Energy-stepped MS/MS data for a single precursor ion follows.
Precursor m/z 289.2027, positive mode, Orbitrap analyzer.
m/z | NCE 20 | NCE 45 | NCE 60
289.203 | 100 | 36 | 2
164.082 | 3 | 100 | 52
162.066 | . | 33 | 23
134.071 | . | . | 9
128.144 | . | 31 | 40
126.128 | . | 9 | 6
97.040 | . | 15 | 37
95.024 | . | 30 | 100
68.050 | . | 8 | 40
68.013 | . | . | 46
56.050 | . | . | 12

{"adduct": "[M+H]+", "fragments": "164.082 C8H10N3O+; 162.066 C8H8N3O+; 128.144 C8H18N+; 68.050 C4H6N+; 68.013 C3H2NO+; 56.050 C3H6N+", "formula": "C16H24N4O", "smiles": "N1(C(=O)c2cnc(C3CC3)nc2N)CCC(C)(CC)CC1"}
